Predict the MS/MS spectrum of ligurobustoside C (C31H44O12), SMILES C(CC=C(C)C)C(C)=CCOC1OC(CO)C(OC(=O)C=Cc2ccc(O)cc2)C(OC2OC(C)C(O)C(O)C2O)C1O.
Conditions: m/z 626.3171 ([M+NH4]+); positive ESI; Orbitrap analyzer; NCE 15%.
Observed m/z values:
309.0974 | 100; 147.0439 | 62; 293.1023 | 13; 137.1322 | 10; 129.0542 | 9; 81.0695 | 7; 455.1550 | 7; 165.0545 | 5; 85.0280 | 5; 419.1350 | 2; 327.1071 | 2; 164.0918 | 2
